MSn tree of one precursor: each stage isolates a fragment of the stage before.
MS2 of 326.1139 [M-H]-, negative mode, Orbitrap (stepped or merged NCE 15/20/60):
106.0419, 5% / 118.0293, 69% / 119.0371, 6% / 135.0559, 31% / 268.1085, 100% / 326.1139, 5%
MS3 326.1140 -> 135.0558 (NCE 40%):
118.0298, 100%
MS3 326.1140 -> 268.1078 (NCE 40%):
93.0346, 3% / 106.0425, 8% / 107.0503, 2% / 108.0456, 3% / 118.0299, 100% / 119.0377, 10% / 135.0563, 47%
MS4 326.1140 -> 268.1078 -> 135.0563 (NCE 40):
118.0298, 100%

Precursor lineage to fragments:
C17H16N3O4- -(C10H9NO3)-> C7H7N2O-
C17H16N3O4- -(C2H2O2)-> C15H14N3O2- -(C8H7NO)-> C7H7N2O-
- Suggest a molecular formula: C17H17N3O4
- Which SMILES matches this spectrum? Cc1ccc(NC(=O)NN=Cc2ccc(OCC(=O)O)cc2)cc1
